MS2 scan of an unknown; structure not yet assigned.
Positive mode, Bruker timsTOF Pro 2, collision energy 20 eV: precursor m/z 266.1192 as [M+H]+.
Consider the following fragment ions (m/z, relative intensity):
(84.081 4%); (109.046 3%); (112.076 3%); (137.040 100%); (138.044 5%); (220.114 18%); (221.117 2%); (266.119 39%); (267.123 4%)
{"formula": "C14H16FNO3", "smiles": "Cc1ccc(C(=O)N2CCC(C)(C(=O)O)C2)cc1F"}
